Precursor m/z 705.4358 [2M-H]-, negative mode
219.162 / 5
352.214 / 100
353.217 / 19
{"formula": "C20H27N5O", "fragments": "352.214 C20H26N5O-; 219.162 C12H19N4-", "rdbe": "10", "smiles": "Cc1cnccc1CC(=O)N1CC(c2nc(C(C)C)n[nH]2)C(C2CC2)C1", "instrument": "Bruker timsTOF Pro 2", "collision_energy": "20 eV", "ccs": "274.5"}
